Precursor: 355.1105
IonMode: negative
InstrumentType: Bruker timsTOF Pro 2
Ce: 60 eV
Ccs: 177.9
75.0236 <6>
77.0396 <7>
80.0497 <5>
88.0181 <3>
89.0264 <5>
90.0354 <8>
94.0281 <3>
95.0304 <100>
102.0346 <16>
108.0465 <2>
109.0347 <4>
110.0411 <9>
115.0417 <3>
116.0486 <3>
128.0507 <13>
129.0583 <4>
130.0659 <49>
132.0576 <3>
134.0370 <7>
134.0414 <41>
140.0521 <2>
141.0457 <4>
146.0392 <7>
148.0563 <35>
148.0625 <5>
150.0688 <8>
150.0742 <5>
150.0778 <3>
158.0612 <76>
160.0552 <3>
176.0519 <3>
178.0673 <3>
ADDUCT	[M-H]-
NEUTRAL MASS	356.1172
FORMULA	C19H17FN2O4
SMILES	O=C(O)c1ccc(CNC(=O)c2cc(N3CCCC3=O)ccc2F)cc1
NAME	4-({[2-fluoro-5-(2-oxopyrrolidin-1-yl)phenyl]formamido}methyl)benzoic acid
